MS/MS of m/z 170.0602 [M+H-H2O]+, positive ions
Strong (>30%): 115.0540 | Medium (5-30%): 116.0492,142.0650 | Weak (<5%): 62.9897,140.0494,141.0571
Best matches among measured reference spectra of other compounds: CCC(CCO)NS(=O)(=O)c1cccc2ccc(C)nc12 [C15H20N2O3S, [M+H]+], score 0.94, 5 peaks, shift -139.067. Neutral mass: 187.0633. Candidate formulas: C11H9NO2 (+0.9 ppm), C6H12F3NS (-4.1 ppm). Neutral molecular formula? C11H9NO2. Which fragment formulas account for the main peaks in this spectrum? 142.0650 C10H8N+, 141.0571 C10H7N+, 140.0494 C10H6N+. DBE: 8. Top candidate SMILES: Cc1ccc2cccc(C(=O)O)c2n1. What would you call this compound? 2-methylquinoline-8-carboxylic Acid. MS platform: Orbitrap ID-X. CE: NCE 45%.
